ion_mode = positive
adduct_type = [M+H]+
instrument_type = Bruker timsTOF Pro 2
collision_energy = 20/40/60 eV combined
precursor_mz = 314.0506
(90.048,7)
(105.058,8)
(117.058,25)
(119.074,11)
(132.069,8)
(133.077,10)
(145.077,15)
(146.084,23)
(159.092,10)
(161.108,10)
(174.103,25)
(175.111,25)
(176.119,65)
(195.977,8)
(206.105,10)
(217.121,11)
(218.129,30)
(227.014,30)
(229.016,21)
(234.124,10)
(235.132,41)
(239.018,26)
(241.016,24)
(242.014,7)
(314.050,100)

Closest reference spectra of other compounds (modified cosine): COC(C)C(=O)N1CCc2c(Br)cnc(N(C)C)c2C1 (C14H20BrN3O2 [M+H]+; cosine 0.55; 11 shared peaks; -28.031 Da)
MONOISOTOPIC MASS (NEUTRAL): 313.0426
What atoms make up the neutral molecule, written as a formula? C12H16BrN3O2
Annotate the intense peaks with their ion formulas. 239.018 C10H12BrN2+, 235.132 C12H17N3O2+, 218.129 C12H16N3O+, 176.119 C10H14N3+, 174.103 C10H12N3+, 146.084 C9H10N2+, 145.077 C9H9N2+, 117.058 C8H7N+
NEUTRAL_LOSSES: Br (a bromine radical) to 235.132
SMILES: CN(C)c1ncc(Br)c2c1CN(C(=O)CO)CC2
